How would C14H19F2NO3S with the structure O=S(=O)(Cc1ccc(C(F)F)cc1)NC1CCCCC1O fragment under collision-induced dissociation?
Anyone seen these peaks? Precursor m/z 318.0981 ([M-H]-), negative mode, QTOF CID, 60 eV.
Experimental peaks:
63.963 (999), 101.040 (994), 121.046 (550), 78.974 (404), 137.040 (271), 117.035 (207), 136.055 (197), 102.001 (98), 116.051 (81), 200.020 (56), 134.037 (34), 77.976 (33)
